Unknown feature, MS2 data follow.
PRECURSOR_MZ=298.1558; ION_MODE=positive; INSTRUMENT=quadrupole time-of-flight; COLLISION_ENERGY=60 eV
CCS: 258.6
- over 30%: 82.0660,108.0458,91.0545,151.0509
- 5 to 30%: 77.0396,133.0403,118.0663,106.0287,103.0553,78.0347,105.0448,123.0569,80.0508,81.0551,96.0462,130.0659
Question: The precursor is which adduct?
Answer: [M+H]+
Question: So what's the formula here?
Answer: C17H19N3O2
Question: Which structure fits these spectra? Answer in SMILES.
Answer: Cn1cc(C(N)=O)cc1C(=O)Nc1ccc(C2CCC2)cc1
